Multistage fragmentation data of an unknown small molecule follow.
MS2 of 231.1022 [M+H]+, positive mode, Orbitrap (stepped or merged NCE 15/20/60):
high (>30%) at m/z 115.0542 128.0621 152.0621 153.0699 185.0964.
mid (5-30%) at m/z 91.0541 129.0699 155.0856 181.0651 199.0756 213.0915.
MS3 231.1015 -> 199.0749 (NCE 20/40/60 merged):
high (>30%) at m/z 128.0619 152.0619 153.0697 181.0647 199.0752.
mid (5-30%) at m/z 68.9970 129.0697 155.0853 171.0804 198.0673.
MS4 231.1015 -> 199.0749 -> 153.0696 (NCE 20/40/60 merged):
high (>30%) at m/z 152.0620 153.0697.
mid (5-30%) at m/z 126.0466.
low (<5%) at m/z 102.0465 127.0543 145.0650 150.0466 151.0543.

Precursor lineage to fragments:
C14H15O3+ -(CH4O)-> C13H11O2+ -(CH2O2)-> C12H9+
{"formula": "C14H14O3", "np_class": "Shikimates and Phenylpropanoids; Styrylpyrones; Kavalactones and derivatives", "smiles": "COC1=CC(=O)OC(C=Cc2ccccc2)C1", "name": "Kawain"}
